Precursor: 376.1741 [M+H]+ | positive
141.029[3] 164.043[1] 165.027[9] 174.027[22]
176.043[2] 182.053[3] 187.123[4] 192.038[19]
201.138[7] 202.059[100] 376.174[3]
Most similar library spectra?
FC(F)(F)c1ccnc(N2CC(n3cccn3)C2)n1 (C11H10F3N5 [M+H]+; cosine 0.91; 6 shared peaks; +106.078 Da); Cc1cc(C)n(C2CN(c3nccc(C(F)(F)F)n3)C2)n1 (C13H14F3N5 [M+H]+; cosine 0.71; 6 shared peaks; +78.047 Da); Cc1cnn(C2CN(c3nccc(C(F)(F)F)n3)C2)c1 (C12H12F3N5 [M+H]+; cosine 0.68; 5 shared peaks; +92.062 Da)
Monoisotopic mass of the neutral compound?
375.1671
Which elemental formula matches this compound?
C19H20F3N5
Write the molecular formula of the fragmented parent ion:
C19H21F3N5+
Assigned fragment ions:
202.059 C8H7F3N3+, 201.138 C13H17N2+, 187.123 C12H15N2+, 174.027 C6H3F3N3+, 165.027 C8H3F2N2+
Output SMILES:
CC(C)(C)c1nc2ccccc2n1C1CN(c2nccc(C(F)(F)F)n2)C1
MS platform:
Orbitrap ID-X
Collision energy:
45% (normalized)
